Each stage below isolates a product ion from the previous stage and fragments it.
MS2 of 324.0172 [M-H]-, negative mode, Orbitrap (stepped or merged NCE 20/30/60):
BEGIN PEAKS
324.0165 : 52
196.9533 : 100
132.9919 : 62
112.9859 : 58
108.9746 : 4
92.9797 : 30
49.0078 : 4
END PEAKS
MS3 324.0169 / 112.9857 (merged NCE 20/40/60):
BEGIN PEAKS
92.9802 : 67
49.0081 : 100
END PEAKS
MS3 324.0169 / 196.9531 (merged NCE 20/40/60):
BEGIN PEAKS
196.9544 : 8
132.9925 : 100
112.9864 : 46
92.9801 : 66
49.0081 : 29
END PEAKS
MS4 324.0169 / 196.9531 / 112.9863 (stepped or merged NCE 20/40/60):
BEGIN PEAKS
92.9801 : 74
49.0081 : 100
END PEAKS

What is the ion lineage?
C11H12F2NO4S2-, minus C6H10FNO4S gives C5H2FS-
Best-fit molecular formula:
C11H13F2NO4S2
Any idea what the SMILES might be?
C(=O)(O)C1CCCCN1S(=O)(=O)c1cscc1C(F)F
